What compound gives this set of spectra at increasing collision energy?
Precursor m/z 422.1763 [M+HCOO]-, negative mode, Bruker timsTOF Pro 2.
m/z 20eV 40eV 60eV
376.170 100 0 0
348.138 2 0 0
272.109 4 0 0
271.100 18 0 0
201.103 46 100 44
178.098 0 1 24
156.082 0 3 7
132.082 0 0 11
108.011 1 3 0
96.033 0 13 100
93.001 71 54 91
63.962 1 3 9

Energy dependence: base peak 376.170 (C19H26N3O3S-) at low CE -> 96.033 (C4H4N2O-) at high CE.
FRAGMENTS	376.170 C19H26N3O3S-; 201.103 C12H13N2O-; 178.098 C9H12N3O-; 132.082 C9H10N-; 96.033 C4H4N2O-; 93.001 C2H5O2S-
FORMULA	C19H27N3O3S
SMILES	C#CCN(Cc1ccc(C)cc1)C(=O)NC1CCN(S(=O)(=O)CC)CC1
NAME	3-[1-(ethanesulfonyl)piperidin-4-yl]-1-[(4-methylphenyl)methyl]-1-(prop-2-yn-1-yl)urea
